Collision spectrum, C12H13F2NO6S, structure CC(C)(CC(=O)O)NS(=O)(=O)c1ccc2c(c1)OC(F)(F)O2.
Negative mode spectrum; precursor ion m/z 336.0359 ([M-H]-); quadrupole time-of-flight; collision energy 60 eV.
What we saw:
strong (>30%): 169.992
medium (5-30%): 77.965 78.035 105.022
weak (<5%): 91.019 235.984
CCS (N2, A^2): 166.4
